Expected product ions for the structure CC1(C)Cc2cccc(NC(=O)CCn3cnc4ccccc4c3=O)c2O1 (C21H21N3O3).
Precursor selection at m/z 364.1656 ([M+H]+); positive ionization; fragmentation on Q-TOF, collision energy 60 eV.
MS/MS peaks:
{91.0545|140 [C7H7+]; 92.0506|109 [C6H6N+]; 131.0498|174 [C9H7O+]; 146.0670|221; 147.0559|1000 [C8H7N2O+]; 148.0401|414 [C8H6NO2+]; 158.0608|220 [C10H8NO+]; 200.1075|511 [C13H14NO+]}
CCS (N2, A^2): 194.3
